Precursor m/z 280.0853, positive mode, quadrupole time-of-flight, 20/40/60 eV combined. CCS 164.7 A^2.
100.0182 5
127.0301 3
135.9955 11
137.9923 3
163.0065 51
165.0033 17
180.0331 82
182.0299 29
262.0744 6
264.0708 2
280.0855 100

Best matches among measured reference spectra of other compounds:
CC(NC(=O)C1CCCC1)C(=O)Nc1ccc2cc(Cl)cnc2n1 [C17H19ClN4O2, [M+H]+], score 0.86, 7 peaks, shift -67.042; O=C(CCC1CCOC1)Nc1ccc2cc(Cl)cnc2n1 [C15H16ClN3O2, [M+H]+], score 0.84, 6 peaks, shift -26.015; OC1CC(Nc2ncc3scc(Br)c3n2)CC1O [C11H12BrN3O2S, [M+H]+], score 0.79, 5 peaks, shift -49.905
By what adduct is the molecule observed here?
[M+H]+
Candidate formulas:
C6H13F4N5OS (+1.2 ppm), C13H14ClN3O2 (+2.0 ppm), C11H13N5O2S (-3.5 ppm); 31 CHNOPSFCl formulas within 10 ppm
Formula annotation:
C13H14ClN3O2
Major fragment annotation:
262.0744 C13H13ClN3O+; 180.0331 C8H7ClN3+; 163.0065 C8H4ClN2+
List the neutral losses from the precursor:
H2O (water) to 262.0744
Structure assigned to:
(1R,2S,4R)-4-[(6-chloro-1,8-naphthyridin-2-yl)amino]cyclopentane-1,2-diol
Compound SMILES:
C1(O)CC(Nc2ccc3cc(Cl)cnc3n2)CC1O
